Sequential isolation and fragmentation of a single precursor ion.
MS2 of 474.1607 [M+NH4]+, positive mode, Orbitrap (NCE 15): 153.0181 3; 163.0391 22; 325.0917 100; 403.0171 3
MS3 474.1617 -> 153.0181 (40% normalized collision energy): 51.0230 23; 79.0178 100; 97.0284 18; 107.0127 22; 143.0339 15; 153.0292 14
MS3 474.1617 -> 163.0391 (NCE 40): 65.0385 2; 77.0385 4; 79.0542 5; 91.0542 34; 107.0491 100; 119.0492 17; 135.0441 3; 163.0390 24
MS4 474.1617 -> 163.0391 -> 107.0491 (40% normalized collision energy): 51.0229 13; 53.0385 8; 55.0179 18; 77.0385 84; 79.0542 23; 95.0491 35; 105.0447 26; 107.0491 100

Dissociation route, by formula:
C20H28NO12+ -(C13H23NO8)-> C7H5O4+
C20H28NO12+ -(C11H21NO9)-> C9H7O3+ -(C2O2)-> C7H7O+
{"formula": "C20H24O12", "class": "Coumarin glycosides", "smiles": "O=c1ccc2ccc(OC3OC(COC4OCC(O)(CO)C4O)C(O)C(O)C3O)cc2o1", "name": "apiosylskimmin"}
